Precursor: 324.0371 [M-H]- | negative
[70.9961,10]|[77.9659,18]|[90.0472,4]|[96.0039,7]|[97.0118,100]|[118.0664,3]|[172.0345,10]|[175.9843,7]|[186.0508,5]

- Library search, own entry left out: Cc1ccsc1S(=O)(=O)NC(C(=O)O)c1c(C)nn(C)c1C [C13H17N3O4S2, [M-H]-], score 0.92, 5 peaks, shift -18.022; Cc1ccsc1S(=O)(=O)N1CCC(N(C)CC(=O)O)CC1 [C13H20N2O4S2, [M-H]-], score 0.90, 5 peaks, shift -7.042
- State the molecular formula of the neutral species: C14H15NO4S2
- Assign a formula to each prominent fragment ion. 175.9843 C5H6NO2S2-, 118.0664 C8H8N-, 97.0118 C5H5S-, 96.0039 C5H4S-, 90.0472 C7H6-, 77.9659 NO2S-
- What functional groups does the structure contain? carboxylic acid, sulfonamide, benzene ring, thiophene
- Compound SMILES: Cc1ccsc1S(=O)(=O)NCCc1ccc(C(=O)O)cc1
- MS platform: Bruker timsTOF Pro 2
- Energy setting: 60 eV
- CCS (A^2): 168.5
